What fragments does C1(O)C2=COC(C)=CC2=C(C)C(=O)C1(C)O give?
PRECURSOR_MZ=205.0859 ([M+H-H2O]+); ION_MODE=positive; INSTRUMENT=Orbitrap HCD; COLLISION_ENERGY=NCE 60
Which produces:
43.0178 [57.1][C2H3O+]  91.0540 [100.0][C7H7+]  105.0696 [48.8][C8H9+]  115.0540 [47.9][C9H7+]  145.0649 [26.5][C10H9O+]  148.0517 [25.2][C9H8O2+]  161.0596 [81.5][C10H9O2+]  162.0674 [30.3][C10H10O2+]
